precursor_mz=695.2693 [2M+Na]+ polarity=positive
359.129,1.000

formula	C16H18F2N4O2
fragments	359.129 C16H18F2N4NaO2+
instrument	Bruker timsTOF Pro 2
collision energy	20/40/60 eV combined
ccs	245.7
